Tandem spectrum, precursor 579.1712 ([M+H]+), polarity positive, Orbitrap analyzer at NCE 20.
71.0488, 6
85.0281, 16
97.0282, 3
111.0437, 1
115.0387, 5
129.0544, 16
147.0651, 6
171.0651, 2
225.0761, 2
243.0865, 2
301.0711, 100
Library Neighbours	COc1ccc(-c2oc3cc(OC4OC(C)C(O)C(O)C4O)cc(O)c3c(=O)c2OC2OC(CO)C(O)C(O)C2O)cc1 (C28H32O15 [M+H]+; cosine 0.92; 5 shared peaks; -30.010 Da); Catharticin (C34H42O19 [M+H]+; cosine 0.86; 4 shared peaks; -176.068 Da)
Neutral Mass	578.1636
Formula	C27H30O14
Class	Flavonoid glycosides
Groups	phenol, alcohol, methoxy, glycoside, benzene ring
Smiles	COc1cc(O)c2c(=O)c(OC3OC(CO)C(O)C3OC3OC(C)C(O)C(O)C3O)c(-c3ccc(O)cc3)oc2c1
